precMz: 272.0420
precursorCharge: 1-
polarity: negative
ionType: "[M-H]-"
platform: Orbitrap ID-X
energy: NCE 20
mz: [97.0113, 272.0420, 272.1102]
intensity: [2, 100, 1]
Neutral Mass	273.0493
Candidate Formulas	C11H15NO3S2 (-0.2 ppm), C9H15ClF2NO2P (-1.5 ppm), C11H7N5O4 (-1.9 ppm); 17 CHNOPSFCl formulas within 5 ppm
Formula	C11H15NO3S2
Rdbe	5
Smiles	CCC1(S(=O)(=O)NC(=O)c2ccc(C)s2)CC1
